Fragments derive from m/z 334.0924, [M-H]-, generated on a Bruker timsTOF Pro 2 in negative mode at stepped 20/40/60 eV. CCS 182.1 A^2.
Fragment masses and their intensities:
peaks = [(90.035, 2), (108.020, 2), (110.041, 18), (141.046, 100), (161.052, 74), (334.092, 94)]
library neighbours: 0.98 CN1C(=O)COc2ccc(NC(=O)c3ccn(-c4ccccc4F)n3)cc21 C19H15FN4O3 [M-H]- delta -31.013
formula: C15H12F3N5O
smiles: c1(C(=O)Nc2cnn(CC(F)F)c2)ccn(-c2ccccc2F)n1
